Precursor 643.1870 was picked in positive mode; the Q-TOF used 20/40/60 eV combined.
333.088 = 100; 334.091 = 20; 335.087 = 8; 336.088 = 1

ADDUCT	[2M+Na]+
FORMULA	C14H18N2O4S
PRECURSOR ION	C28H36N4NaO8S2+
